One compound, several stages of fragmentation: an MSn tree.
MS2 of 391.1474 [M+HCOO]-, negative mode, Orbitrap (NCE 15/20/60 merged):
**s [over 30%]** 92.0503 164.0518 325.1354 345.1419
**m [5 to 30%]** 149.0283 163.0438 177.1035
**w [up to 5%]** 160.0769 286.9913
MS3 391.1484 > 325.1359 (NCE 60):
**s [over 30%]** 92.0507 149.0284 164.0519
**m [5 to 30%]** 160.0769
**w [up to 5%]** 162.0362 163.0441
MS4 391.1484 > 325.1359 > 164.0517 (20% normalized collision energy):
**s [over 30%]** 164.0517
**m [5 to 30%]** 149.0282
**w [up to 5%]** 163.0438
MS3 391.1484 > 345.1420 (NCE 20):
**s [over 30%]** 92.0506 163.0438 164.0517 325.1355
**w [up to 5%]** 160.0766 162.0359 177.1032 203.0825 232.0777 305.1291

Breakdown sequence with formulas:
C20H21F2N2O4- -(CH3FO2)-> C19H18FN2O2- -(C10H11NO)-> C9H7FNO-
C20H21F2N2O4- -(CH2O2)-> C19H19F2N2O2-
Predicted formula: C19H20F2N2O2. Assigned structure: CC(C(=O)NC(C)(C)C(=O)Nc1ccccc1)c1c(F)cccc1F.
